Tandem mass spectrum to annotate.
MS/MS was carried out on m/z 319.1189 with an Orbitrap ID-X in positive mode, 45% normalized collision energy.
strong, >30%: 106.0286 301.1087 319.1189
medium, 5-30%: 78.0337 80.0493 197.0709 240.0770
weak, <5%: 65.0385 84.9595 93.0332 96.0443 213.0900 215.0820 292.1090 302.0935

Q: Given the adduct [M+H]+, what is the neutral mass? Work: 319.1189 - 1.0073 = 318.1116 Da.
Considering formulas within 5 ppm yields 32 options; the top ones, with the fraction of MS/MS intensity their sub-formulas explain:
C18H14N4O2 -0.2 ppm, 99%
C9H16FN8O2P -0.5 ppm, 99%
C15H15FN4O3 -3.8 ppm, 99%
Coverage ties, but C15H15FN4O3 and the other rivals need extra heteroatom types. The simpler C18H14N4O2 is right (-0.2 ppm; RDBE 14).
How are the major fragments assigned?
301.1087 C18H13N4O+, loss of water (H2O)
240.0770 C13H10N3O2+, loss of C5H5N
197.0709 C12H9N2O+, loss of C6H6N2O
106.0286 C6H4NO+, loss of C12H11N3O
80.0493 C5H6N+, loss of C13H9N3O2
78.0337 C5H4N+, loss of C13H11N3O2
The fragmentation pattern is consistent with O=C(Nc1ccccc1NC(=O)c1cccnc1)c1cccnc1, formula C18H14N4O2.
